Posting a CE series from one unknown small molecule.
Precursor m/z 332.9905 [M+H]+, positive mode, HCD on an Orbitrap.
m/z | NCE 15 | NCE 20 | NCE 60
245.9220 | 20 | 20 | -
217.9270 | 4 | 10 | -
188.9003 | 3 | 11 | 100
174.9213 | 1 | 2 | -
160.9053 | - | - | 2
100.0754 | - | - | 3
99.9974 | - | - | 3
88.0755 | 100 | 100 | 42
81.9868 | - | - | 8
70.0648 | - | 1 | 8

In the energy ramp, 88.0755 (C4H10NO+) starts as the base peak and 188.9003 (C5H2BrOS+) ends as it.
Fragments: 245.9220 C7H5BrNO2S+, 188.9003 C5H2BrOS+, 88.0755 C4H10NO+
Formula: C11H13BrN2O3S
Smiles: O=C(NCC(=O)N1CCOCC1)c1csc(Br)c1
